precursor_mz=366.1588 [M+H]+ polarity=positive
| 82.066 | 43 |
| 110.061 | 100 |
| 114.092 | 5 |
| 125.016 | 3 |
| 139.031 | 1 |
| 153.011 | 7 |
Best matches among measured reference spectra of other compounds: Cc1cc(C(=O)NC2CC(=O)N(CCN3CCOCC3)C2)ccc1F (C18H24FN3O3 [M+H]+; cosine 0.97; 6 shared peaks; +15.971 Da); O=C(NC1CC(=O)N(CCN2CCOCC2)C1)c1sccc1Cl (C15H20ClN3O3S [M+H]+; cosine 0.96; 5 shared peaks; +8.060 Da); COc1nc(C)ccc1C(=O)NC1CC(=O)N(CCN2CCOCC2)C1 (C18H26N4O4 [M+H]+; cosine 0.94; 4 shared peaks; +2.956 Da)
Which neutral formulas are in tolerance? C13H27ClF3N3OS (-0.1 ppm), C15H27NO7S (+1.9 ppm), C9H26ClFN7O3P (+2.2 ppm), C18H24ClN3O3 (+2.5 ppm); 72 CHNOPSFCl formulas within 10 ppm
What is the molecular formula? C18H24ClN3O3
Interpreted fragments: 153.011 C8H6ClO+; 110.061 C6H8NO+; 82.066 C5H8N+
For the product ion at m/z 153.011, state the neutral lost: C10H19N3O2
Which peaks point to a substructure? 125.016 = chlorobenzyl
Which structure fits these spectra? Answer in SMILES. Cc1ccc(C(=O)NC2CC(=O)N(CCN3CCOCC3)C2)c(Cl)c1
Instrument: Bruker timsTOF Pro 2
Which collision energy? 60 eV
Collision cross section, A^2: 182.5
